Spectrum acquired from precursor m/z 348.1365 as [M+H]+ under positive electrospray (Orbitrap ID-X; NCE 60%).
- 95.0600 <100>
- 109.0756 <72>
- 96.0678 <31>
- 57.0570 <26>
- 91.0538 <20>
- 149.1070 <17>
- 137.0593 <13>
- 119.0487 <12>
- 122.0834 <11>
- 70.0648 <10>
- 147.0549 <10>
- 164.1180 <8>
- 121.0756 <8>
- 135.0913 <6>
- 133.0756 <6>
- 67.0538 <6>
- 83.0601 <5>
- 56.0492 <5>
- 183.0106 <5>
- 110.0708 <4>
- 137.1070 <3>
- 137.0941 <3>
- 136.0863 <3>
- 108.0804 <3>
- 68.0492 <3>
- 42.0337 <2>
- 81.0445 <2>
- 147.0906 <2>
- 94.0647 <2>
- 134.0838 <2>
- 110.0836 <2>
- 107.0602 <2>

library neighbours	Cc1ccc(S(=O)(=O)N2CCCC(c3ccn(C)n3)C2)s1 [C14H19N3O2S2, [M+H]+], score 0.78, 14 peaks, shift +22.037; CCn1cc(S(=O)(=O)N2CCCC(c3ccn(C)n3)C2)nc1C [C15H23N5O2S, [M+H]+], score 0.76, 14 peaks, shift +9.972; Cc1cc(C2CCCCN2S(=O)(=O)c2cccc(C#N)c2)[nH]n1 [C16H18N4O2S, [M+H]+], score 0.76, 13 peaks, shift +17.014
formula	C17H21N3O3S
groups	ketone; sulfonamide; benzene ring; piperidine; pyrazole
smiles	Cn1ccc(C2CCCN(S(=O)(=O)c3cccc(C(C)=O)c3)C2)n1
